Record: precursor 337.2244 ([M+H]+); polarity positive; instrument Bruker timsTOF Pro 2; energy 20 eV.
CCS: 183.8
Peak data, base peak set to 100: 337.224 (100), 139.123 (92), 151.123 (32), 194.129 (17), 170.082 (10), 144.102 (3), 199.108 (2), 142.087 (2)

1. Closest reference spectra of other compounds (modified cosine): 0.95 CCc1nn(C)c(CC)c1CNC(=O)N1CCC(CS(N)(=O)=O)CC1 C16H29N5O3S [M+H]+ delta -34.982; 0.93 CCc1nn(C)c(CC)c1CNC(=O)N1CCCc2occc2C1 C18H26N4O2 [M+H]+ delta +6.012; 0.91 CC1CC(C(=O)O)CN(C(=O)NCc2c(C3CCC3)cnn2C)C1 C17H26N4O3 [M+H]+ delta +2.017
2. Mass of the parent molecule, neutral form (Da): 336.2161
3. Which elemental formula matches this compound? C17H28N4O3
4. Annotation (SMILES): CCc1nn(C)c(CC)c1CNC(=O)N1CCCC(C(=O)OC)C1
